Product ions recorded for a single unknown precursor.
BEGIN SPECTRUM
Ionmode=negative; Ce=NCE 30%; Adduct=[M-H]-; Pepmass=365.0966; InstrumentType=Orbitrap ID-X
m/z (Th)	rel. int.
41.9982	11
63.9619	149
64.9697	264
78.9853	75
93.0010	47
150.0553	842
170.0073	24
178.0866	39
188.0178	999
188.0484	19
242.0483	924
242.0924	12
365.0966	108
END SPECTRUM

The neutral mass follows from [M-H]- as 365.0966 + 1.0073 = 366.1039 Da.
Candidates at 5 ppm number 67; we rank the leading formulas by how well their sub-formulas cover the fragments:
C10H16F2N8O3S +1.3 ppm, 100%
C12H22N4O5S2 +2.0 ppm, 100%
C17H19FN2O4S -2.9 ppm, 100%
Tied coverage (C17H19FN2O4S / C12H22N4O5S2). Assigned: C17H19FN2O4S | -2.9 ppm | RDBE 9
Fragment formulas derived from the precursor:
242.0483 C10H12NO4S-, loss of C7H6FN
178.0866 C10H12NO2-, loss of C7H6FNO2S
150.0553 C8H8NO2-, loss of C9H10FNO2S
93.0010 C2H5O2S-, loss of C15H13FN2O2
78.9853 CH3O2S-, loss of C16H15FN2O2
64.9697 HO2S-, loss of C17H17FN2O2
63.9619 O2S-, loss of C17H18FN2O2
Product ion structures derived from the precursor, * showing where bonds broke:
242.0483 *S(=O)(=O)CCNC(=O)c1cccc(OC)c1
178.0866 *CCNC(=O)c1cccc(OC)c1
150.0553 *NC(=O)c1cccc(OC)c1
93.0010 *CCS(*)(=O)=O
Spectrum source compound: COc1cccc(C(=O)NCCS(=O)(=O)NCc2ccc(F)cc2)c1, C17H19FN2O4S.
